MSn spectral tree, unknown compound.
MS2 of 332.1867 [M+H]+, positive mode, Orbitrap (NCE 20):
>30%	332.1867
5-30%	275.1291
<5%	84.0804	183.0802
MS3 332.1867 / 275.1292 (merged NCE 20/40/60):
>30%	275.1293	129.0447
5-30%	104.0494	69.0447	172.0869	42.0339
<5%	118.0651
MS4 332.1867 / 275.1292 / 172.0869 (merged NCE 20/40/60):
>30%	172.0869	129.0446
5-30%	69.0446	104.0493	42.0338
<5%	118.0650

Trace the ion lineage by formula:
C20H22N5+, minus C3H7N gives C17H15N4+
What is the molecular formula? C20H21N5. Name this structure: 3-(4-methylpiperazino)-5,6-diphenyl-1,2,4-triazine. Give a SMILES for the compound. CN1CCN(c2nnc(-c3ccccc3)c(-c3ccccc3)n2)CC1.
